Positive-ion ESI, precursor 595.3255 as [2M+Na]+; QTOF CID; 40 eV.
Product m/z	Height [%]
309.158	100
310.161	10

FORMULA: C17H22N2O2
